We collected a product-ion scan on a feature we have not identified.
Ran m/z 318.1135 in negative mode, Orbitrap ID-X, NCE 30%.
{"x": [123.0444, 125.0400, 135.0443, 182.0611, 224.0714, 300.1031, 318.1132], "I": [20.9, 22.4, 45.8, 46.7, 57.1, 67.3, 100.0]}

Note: [M-H]- assumed; M = 318.1135 + 1.0073 = 319.1208 Da.
The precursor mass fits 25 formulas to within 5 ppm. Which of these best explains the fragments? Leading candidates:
C11H19FN5O3P -0.6 ppm, 100%
C10H15F2N7O3 +1.0 ppm, 74%
C12H19ClFN5O2 -1.1 ppm, 100%
C13H23ClN3O2P -2.7 ppm, 91%
C17H18FNO4 -3.8 ppm, 100%
Parsimony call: C17H18FNO4 (-3.8 ppm, RDBE 9) beats C11H19FN5O3P, which covers the fragments equally but needs more heteroatom kinds.
Assign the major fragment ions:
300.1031 C17H15FNO3-, loss of water (H2O)
224.0714 C14H10NO2-, loss of C3H7FO2
182.0611 C12H8NO-, loss of C5H9FO3
135.0443 C8H7O2-, loss of C9H10FNO2
123.0444 C7H7O2-, loss of C10H10FNO2
The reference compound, COc1ccc(C(=O)NCC2(O)CCCc3occc32)cc1F, has the formula C17H18FNO4.
Without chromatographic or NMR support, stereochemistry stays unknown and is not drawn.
